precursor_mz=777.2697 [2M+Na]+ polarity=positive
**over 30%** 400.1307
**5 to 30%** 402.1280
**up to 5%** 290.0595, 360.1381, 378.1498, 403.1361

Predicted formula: C18H23N3O4S. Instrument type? Bruker timsTOF Pro 2. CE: 60 eV. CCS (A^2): 277.7.
